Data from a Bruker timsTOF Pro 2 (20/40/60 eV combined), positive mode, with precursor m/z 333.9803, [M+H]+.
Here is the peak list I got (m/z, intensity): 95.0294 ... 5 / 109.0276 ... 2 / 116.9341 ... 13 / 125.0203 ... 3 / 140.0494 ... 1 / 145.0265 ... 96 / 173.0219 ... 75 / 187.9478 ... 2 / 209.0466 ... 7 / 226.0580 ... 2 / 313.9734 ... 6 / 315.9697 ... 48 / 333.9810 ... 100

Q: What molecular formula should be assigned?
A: C11H7BrF3N3O
Q: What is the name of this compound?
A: N-(4-bromo-1H-pyrazol-3-yl)-3-(trifluoromethyl)benzamide
Q: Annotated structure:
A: [nH]1cc(Br)c(NC(=O)c2cccc(C(F)(F)F)c2)n1
